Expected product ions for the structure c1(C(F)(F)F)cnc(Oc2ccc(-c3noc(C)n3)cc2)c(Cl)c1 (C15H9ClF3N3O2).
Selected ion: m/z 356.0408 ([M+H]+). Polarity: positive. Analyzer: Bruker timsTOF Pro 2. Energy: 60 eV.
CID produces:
Peak m/z      abundance [%] ion
90.0338       100
117.0450      24            C7H5N2+
179.9828      20            C6H2ClF3N+
272.0084      18            C12H6ClF3NO+
197.9944      17            C6H4ClF3NO+
209.0448      14            C11H6F3N+
118.0522      12            C7H6N2+
75.0225       11            C6H3+
88.0308       8
77.0391       6             C6H5+
216.0259      5             C12H4F2NO+
63.0229       5             C5H3+
237.0395      5
211.0550      5
102.0344      5
299.0171      5
74.0151       4
